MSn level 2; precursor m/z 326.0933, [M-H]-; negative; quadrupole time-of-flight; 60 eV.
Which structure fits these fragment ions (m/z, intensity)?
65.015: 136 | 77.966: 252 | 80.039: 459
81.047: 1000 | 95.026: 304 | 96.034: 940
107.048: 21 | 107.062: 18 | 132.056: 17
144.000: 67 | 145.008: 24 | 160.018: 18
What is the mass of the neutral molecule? 327.1001. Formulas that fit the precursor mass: C10H11F2N9O2 (+0.6 ppm), C12H17N5O4S (+1.4 ppm), C13H10FN9O (+4.1 ppm); 59 CHNOPSFCl formulas within 10 ppm. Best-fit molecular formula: C12H17N5O4S. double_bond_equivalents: 7. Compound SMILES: Cc1noc(C2CCC(CNS(=O)(=O)c3cnc(C)[nH]3)O2)n1.
